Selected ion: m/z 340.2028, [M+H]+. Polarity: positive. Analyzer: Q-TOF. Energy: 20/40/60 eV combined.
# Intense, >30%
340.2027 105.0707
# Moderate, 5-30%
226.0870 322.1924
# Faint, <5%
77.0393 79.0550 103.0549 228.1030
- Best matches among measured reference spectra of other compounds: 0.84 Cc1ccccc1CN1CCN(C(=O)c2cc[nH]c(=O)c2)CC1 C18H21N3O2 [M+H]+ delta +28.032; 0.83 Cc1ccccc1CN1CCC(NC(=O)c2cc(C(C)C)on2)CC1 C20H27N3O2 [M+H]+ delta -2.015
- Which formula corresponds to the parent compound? C20H25N3O2
- Label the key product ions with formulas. 322.1924 C20H24N3O+, 226.0870 C14H12NO2+, 105.0707 C8H9+, 103.0549 C8H7+, 79.0550 C6H7+, 77.0393 C6H5+
- Name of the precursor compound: 3-{3-[(methylamino)methyl]pyrrolidine-1-carbonyl}-1-[(3-methylphenyl)methyl]-1,2-dihydropyridin-2-one
- Top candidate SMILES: CNCC1CCN(C(=O)c2cccn(Cc3cccc(C)c3)c2=O)C1
